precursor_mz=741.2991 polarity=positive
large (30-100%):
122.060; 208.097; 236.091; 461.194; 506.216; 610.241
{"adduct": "[M+H]+", "neutral_mass": "740.2914", "formula": "C37H48N4O8S2", "fragments": "236.091 C12H14NO4+; 208.097 C11H14NO3+; 122.060 C7H8NO+", "class": "Amino acids, peptides, and analogues", "name": "Odevixibat", "smiles": "CCCCC1(CCCC)CN(c2ccccc2)c2cc(SC)c(OCC(=O)NC(C(=O)NC(CC)C(=O)O)c3ccc(O)cc3)cc2S(=O)(=O)N1", "instrument": "Orbitrap ID-X", "collision_energy": "NCE 20"}
